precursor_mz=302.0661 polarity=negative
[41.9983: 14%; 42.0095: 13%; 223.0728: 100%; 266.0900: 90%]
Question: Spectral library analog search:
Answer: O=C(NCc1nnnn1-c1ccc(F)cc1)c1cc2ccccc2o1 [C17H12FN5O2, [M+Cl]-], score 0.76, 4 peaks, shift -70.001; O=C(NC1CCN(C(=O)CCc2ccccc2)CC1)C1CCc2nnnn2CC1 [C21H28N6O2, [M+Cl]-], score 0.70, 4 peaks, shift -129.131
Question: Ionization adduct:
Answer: [M+Cl]-
Question: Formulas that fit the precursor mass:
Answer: C10H13N5O4 (-0.2 ppm), C10H19ClFN3S (-2.0 ppm), C12H20Cl2FN (+3.8 ppm), C5H13F4N5O3 (+4.7 ppm), C11H14FN5S (+4.9 ppm); 9 CHNOPSFCl formulas within 5 ppm
Question: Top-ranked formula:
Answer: C10H13N5O4
Question: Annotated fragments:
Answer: 266.0900 C10H12N5O4-; 223.0728 C10H11N2O4-; 42.0095 N3-; 41.9983 CNO-
Question: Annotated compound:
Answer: zidovudine [azt]
Question: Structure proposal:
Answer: Cc1cn(C2CC(N=[N+]=[N-])C(CO)O2)c(=O)[nH]c1=O
Question: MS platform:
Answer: Orbitrap ID-X
Question: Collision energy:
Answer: 20% (normalized)
